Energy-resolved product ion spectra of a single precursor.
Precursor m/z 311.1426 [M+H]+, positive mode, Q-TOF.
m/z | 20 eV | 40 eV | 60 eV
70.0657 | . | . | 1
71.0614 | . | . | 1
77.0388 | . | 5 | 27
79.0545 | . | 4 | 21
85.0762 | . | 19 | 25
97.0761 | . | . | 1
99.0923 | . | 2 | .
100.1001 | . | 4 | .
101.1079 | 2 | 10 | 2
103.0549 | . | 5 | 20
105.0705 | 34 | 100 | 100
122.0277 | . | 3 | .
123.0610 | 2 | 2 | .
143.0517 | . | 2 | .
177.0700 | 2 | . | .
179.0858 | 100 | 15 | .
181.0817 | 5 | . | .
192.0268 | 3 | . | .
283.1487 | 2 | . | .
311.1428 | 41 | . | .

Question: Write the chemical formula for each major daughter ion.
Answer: 105.0705 C8H9+; 103.0549 C8H7+; 79.0545 C6H7+; 77.0388 C6H5+
Question: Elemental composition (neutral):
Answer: C15H22N2O3S
Question: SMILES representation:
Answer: Cc1ccccc1CC(=O)N1CCN(S(C)(=O)=O)C(C)C1
